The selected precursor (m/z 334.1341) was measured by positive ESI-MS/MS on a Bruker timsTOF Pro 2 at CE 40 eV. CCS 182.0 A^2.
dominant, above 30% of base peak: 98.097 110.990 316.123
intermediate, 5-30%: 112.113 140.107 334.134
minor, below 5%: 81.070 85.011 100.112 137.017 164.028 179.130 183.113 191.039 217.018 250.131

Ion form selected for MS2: [M+H]+. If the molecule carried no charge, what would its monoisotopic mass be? 333.1259. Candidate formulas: C15H19N5O2S (+2.6 ppm), C12H25F2NO3S2 (+7.3 ppm), C12H15N9O3 (-8.9 ppm), C15H16FN5O3 (+9.3 ppm), C14H18F3N3O3 (-9.6 ppm); 59 CHNOPSFCl formulas within 10 ppm. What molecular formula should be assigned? C15H19N5O2S. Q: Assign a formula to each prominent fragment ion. 316.123 C15H18N5OS+, 250.131 C11H16N5O2+, 217.018 C9H5N4OS+, 140.107 C8H14NO+, 112.113 C7H14N+, 110.990 C5H3OS+, 98.097 C6H12N+. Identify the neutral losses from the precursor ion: H2O (water) to 316.123. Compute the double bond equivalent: 9. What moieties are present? amide; thiophene. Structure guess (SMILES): O=C(Nc1ncn(CC(=O)N2CCCCCC2)n1)c1cccs1. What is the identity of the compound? N-{1-[2-(azepan-1-yl)-2-oxoethyl]-1H-1,2,4-triazol-3-yl}thiophene-2-carboxamide.
